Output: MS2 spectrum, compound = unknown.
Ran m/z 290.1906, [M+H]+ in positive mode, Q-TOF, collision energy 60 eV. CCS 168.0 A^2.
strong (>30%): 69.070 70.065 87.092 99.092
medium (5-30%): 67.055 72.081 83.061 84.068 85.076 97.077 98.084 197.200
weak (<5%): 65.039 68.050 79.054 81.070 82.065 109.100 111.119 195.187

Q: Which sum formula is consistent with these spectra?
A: C13H27N3O2S
Q: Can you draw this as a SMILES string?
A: O=S(=O)(NC)N1CCN(CC2CCCCCC2)CC1
